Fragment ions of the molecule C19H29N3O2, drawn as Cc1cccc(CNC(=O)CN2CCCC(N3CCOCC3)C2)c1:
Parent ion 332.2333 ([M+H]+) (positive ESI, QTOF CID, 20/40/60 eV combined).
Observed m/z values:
|mz|Relative|assignment|
|-----|-----|-----|
|77.0386|5|C6H5+|
|79.0542|5|C6H7+|
|96.0810|93|C6H10N+|
|98.0967|4|C6H12N+|
|105.0701|53|C8H9+|
|112.0760|11|C6H10NO+|
|245.1655|100|C15H21N2O+|
|332.2336|72|C19H30N3O2+|
Ion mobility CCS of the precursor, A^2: 181.2
